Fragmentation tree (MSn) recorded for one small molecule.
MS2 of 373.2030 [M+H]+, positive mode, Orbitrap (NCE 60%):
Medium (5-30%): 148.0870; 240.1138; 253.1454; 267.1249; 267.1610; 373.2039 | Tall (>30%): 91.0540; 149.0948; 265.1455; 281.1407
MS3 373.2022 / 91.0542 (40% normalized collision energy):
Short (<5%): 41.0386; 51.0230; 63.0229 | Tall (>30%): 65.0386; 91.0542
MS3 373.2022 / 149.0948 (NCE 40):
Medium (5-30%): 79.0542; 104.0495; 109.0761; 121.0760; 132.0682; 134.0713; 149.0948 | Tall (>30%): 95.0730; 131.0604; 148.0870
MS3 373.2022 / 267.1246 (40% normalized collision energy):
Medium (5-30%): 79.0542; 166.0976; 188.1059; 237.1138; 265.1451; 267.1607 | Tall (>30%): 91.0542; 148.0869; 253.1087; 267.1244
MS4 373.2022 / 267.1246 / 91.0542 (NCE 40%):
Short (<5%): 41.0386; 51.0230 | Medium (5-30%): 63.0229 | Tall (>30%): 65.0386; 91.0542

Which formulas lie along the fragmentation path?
C23H25N4O+, minus C16H18N4O gives C7H7+
C23H25N4O+, minus C15H14NO gives C8H11N3+
C23H25N4O+, minus C8H10 gives C15H15N4O+, minus C8H8N4O gives C7H7+
Q: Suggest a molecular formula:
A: C23H24N4O
Q: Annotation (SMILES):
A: c1ccc(CNc2nc(N3CCOc4ccccc43)nc3c2CCCC3)cc1
